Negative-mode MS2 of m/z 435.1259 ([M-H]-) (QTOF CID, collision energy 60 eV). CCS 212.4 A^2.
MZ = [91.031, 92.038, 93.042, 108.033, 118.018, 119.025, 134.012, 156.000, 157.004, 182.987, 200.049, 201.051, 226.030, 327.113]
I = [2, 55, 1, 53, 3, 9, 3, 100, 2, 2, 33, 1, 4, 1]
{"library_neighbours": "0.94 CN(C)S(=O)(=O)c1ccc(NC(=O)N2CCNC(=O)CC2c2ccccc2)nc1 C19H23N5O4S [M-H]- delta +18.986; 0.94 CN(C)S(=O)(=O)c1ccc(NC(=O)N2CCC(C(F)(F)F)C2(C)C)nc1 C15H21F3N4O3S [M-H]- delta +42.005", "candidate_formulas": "C20H25ClN4O3S (-0.9 ppm), C23H23F3O3S (+2.7 ppm), C16H26ClF4N2O3P (+6.0 ppm); 258 CHNOPSFCl formulas within 10 ppm", "formula": "C20H25ClN4O3S", "fragments": "200.049 C7H10N3O2S-, 119.025 C6H3N2O-, 92.038 C5H4N2-", "smiles": "CN(C)S(=O)(=O)c1ccc(NC(=O)N2CCC(c3cccc(Cl)c3)C2(C)C)nc1"}
